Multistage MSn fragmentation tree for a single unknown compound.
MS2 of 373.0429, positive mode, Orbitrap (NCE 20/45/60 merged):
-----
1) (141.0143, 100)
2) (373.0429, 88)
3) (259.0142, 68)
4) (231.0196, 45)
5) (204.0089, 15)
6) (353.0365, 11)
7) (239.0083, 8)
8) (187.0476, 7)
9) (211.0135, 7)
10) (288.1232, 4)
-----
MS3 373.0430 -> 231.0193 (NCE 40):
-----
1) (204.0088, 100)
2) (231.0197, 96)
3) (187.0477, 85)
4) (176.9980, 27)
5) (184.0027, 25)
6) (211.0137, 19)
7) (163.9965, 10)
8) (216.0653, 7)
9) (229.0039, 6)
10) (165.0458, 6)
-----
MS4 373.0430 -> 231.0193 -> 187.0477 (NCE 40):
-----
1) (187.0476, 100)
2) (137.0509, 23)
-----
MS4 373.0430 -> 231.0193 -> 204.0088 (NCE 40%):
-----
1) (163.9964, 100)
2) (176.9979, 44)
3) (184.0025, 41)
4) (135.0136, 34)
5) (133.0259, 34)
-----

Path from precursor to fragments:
C16H10F5N2OS+ -(C7H4F2O)-> C9H6F3N2S+ -(CS)-> C8H6F3N2+
C16H10F5N2OS+ -(C7H4F2O)-> C9H6F3N2S+ -(CHN)-> C8H5F3NS+
ADDUCT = [M+H]+
FORMULA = C16H9F5N2OS
SMILES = Cc1cc(C(F)(F)F)nc2sc(C(=O)c3ccc(F)cc3F)c(N)c12
